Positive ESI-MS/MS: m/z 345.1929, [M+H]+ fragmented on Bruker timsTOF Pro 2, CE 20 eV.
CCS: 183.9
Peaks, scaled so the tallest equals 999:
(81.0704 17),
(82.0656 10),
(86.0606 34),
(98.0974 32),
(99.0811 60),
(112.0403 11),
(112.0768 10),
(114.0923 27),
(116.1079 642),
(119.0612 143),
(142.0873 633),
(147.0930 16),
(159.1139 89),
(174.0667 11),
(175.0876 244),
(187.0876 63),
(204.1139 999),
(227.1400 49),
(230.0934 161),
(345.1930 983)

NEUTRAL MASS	344.1848
FORMULA	C18H24N4O3
RDBE	9
GROUPS	alcohol; urea; benzene ring; pyrrolidine
SMILES	CC(CNC(=O)N1CCC(C)C1CO)c1nc(-c2ccccc2)no1
